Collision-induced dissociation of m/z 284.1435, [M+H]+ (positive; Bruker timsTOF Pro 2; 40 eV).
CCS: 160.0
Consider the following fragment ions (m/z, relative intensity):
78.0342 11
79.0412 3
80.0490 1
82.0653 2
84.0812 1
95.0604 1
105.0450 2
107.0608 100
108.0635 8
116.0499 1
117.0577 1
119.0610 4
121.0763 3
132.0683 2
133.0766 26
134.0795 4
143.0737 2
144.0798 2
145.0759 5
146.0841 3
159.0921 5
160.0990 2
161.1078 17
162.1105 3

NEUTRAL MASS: 283.1354
PRECURSOR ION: C13H22N3O2S+
FORMULA: C13H21N3O2S
RDBE: 5
NAME: N-ethyl-N-[1-(pyridin-2-yl)piperidin-4-yl]methanesulfonamide
SMILES: c1ccnc(N2CCC(N(CC)S(C)(=O)=O)CC2)c1
